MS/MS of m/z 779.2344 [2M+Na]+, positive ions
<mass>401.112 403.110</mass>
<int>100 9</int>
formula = C16H21F3N2O3S
precursor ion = C32H42F6N4NaO6S2+
instrument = Bruker timsTOF Pro 2
collision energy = stepped 20/40/60 eV
ccs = 257.9
